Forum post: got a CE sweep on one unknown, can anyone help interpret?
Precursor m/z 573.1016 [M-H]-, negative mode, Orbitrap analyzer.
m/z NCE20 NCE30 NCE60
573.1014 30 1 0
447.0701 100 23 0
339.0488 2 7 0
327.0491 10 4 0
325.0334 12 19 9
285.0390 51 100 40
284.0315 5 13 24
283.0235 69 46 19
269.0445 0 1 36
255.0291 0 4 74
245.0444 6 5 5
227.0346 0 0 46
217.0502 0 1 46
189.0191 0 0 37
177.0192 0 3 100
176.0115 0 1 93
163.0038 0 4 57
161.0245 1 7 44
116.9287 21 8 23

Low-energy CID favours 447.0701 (C24H15O9-), whereas high-energy CID favours 177.0192 (C9H5O4-).
- MS2 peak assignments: 447.0701 C24H15O9-; 327.0491 C17H11O7-; 325.0334 C17H9O7-; 285.0390 C15H9O6-; 284.0315 C15H8O6-; 283.0235 C15H7O6-; 269.0445 C15H9O5-; 255.0291 C14H7O5-
- Molecular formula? C30H22O12
- Enter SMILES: O=C1Oc2cc(O)c3c(c2C12c1c(O)cc(O)cc1OC2c1ccc(O)c(O)c1)OC(c1ccc(O)c(O)c1)C(O)C3
- Most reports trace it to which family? Pinaceae
